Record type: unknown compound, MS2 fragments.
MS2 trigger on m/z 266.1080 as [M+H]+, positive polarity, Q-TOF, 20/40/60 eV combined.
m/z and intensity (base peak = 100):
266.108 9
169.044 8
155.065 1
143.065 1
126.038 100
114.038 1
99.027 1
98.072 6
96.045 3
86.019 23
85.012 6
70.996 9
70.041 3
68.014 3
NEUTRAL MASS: 265.0997
FRAGMENTS: 169.044 C7H9N2OS+, 126.038 C6H8NS+, 98.072 C4H8N3+, 70.041 C2H4N3+
FORMULA: C11H15N5OS
RDBE: 7
GROUPS: amide; thiazole
SMILES: n1c(CNC(=O)c2cnnn2CC)sc(C)c1C
